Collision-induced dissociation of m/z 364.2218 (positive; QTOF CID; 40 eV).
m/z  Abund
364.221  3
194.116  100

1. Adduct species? [M+H]+
2. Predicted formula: C17H28F3N3O2
3. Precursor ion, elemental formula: C17H29F3N3O2+
4. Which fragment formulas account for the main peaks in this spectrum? 194.116 C9H15F3N+
5. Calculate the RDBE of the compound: 4
6. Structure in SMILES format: CC(=O)N1CCC(NC(=O)CN2CCC(C(F)(F)F)C(C)(C)C2)CC1
7. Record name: N-(1-acetylpiperidin-4-yl)-2-[3,3-dimethyl-4-(trifluoromethyl)piperidin-1-yl]acetamide
